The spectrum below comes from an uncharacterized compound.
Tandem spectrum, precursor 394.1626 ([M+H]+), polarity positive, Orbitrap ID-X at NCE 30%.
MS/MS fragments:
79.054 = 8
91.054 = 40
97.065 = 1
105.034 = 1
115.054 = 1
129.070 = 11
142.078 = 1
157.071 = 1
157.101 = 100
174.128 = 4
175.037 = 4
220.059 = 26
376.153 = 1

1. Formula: C21H22F3NO3
2. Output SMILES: c1(OC(F)(F)F)ccc(CC(=O)NC2CCC(O)(c3ccccc3)CC2)cc1
